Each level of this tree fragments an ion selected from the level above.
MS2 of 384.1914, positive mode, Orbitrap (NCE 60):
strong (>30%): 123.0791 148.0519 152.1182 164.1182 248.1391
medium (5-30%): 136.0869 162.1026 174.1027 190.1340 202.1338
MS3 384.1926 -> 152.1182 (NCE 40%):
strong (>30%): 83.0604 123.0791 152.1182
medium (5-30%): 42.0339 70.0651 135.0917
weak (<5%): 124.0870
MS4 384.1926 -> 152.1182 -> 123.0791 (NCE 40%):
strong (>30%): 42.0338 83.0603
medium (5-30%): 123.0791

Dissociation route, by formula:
C21H26N3O4+ -(C13H12O4)-> C8H14N3+ -(C2H5)-> C6H9N3+
adduct: [M+H]+
formula: C21H25N3O4
smiles: CCCc1nc(C)cc(N2CC3c4cccc(OC)c4OCC3(C(=O)O)C2)n1
